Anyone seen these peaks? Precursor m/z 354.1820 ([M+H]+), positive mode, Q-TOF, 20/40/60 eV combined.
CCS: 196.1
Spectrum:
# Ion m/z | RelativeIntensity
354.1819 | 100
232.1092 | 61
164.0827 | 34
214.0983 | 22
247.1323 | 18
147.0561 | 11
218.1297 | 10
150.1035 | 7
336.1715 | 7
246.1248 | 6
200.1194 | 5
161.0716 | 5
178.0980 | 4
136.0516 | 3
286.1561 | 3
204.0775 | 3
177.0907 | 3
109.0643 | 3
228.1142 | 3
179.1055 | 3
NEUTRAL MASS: 353.1739
PRECURSOR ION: C20H24N3O3+
FRAGMENTS: 232.1092 C12H14N3O2+; 218.1297 C12H16N3O+; 214.0983 C12H12N3O+; 164.0827 C8H10N3O+; 147.0561 C8H7N2O+
FORMULA: C20H23N3O3
RDBE: 11
GROUPS: amide; benzene ring; pyridine
SMILES: CCC(Oc1ccccc1C)C(=O)Nc1ccc(NC(=O)C2CC2)nc1
